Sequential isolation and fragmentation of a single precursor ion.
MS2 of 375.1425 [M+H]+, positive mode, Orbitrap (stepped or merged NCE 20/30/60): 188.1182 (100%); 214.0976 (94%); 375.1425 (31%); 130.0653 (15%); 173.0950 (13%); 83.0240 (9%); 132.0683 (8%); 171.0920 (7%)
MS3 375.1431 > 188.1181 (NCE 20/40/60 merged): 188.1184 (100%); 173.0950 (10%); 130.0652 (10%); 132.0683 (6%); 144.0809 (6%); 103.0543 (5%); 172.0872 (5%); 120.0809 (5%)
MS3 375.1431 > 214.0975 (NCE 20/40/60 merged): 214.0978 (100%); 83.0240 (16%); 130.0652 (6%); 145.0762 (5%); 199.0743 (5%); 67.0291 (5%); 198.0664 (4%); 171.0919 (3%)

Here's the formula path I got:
C19H18F3N4O+ -(C8H4F3NO)-> C11H14N3+
C19H18F3N4O+ -(C7H6F3N)-> C12H12N3O+
Top-ranked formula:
C19H17F3N4O
Compound:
3-(1,3-dimethyl-4-phenyl-1H-pyrazol-5-yl)-1-[(3,4,5-trifluorophenyl)methyl]urea
SMILES:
c1(CNC(=O)Nc2c(-c3ccccc3)c(C)nn2C)cc(F)c(F)c(F)c1
